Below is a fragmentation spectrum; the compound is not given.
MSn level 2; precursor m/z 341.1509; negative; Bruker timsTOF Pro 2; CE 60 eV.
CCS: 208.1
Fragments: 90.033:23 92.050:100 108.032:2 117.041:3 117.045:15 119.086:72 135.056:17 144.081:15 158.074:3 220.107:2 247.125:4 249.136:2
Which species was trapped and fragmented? [M-H]-. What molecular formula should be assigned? C19H22N2O4. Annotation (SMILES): Cc1cc(C)c(C(CO)NC(=O)c2ccc(C(=O)O)c(C)n2)c(C)c1.
